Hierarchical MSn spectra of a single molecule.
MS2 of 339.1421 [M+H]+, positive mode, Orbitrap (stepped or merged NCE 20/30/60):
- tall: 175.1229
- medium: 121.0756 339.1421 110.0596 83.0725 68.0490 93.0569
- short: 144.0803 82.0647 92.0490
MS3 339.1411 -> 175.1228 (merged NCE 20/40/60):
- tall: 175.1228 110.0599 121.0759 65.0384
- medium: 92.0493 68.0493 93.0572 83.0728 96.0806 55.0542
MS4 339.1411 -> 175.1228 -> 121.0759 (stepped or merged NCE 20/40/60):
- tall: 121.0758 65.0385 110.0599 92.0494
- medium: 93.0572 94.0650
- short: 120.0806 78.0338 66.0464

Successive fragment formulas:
C16H18F3N4O+ -(C5H3F3N2O)-> C11H15N2+ -(C4H6)-> C7H9N2+
1. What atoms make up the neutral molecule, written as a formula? C16H17F3N4O
2. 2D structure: c1ccnc(CN2CCC(Oc3nccc(C(F)(F)F)n3)CC2)c1
